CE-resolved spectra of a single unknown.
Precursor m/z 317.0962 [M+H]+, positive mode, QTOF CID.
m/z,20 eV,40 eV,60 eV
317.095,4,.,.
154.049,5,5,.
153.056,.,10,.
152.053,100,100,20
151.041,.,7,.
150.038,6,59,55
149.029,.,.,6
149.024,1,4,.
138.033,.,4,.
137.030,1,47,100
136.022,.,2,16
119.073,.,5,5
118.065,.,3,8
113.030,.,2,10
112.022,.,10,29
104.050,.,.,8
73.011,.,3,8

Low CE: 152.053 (C8H10NS+) most intense. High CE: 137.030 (C7H7NS+) most intense.
For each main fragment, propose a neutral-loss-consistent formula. 152.053 C8H10NS+; 150.038 C8H8NS+; 137.030 C7H7NS+; 136.022 C7H6NS+; 113.030 C5H7NS+; 112.022 C5H6NS+. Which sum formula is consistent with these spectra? C16H16N2O3S. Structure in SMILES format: Cc1cnc(C(NC(=O)c2ccc(C(=O)O)cc2)C2CC2)s1.
